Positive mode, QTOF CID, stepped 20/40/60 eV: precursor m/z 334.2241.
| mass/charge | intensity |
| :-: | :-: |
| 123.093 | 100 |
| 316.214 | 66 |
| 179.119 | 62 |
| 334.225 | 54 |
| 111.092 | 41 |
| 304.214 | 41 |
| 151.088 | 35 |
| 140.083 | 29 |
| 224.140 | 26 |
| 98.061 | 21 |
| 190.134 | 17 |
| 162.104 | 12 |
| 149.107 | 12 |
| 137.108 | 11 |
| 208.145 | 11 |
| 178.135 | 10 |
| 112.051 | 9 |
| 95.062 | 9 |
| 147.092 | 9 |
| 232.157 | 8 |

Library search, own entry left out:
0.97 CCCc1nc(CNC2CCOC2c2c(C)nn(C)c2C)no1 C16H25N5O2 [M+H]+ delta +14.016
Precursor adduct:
[M+H]+
Anyone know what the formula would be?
C17H27N5O2
Annotation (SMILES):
Cc1nn(C)c(C)c1C1OCCC1NCc1noc(CC(C)C)n1
Which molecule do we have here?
(2R,3S)-N-{[5-(2-methylpropyl)-1,2,4-oxadiazol-3-yl]methyl}-2-(1,3,5-trimethyl-1H-pyrazol-4-yl)oxolan-3-amine
